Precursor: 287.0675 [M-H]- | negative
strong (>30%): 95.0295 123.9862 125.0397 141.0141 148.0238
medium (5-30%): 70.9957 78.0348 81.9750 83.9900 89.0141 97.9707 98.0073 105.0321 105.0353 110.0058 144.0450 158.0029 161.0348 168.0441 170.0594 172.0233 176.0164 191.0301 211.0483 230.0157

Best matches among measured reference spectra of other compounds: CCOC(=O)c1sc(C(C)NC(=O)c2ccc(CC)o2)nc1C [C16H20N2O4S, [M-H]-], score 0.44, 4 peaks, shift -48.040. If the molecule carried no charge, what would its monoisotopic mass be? 288.0744. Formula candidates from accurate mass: C12H14F2N2O2S (+1.3 ppm), C9H13ClN6O3 (+3.5 ppm), C8H13N6O4P (+4.1 ppm); 47 CHNOPSFCl formulas within 10 ppm. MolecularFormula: C12H14F2N2O2S. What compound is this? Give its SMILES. NC(=O)c1cc(NC(=O)CC2CCCC2(F)F)cs1. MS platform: Bruker timsTOF Pro 2. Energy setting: 60 eV. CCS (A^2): 166.2.
